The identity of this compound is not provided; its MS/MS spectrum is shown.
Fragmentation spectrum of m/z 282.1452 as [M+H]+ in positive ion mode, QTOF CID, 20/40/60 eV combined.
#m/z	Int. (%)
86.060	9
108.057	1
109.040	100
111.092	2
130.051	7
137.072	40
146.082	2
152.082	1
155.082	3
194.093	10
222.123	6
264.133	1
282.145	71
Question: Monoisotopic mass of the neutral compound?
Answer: 281.1376
Question: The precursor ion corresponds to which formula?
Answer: C13H20N3O4+
Question: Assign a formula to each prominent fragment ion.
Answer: 194.093 C9H12N3O2+; 137.072 C7H9N2O+; 130.051 C5H8NO3+; 109.040 C5H5N2O+; 86.060 C4H8NO+
Question: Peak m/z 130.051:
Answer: C5H8NO3+
Question: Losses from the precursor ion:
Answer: C4H8O2 (C4H8O2) to 194.093
Question: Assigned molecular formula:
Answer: C13H19N3O4
Question: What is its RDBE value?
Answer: 6
Question: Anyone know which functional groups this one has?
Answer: carboxylic acid; amide; morpholine; pyrazole
Question: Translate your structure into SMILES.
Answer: CCn1nc(C)cc1C(=O)N1CCOCC1CC(=O)O
